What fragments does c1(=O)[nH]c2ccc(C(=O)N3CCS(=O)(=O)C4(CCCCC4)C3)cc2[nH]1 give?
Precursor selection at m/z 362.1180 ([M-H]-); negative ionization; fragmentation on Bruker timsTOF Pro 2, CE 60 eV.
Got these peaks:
tall [> 30 %]: [132.0328 / 133.0407 / 270.1252]
medium [5–30 %]: [158.0361 / 242.0933]
short [≤ 5 %]: [146.0487 / 160.0275 / 172.0522 / 188.0472 / 200.0468 / 202.0625 / 227.1194 / 296.1412 / 298.1571]
